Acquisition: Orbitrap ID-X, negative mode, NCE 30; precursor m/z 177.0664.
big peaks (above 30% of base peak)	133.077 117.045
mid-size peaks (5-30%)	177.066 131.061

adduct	[M-H]-
neutral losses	CO2 (carbon dioxide) to 133.077; CH2O2 (formic acid (or H2O + CO)) to 131.061
formula	C9H10N2O2
smiles	O=C(O)C1CCc2ncncc2C1
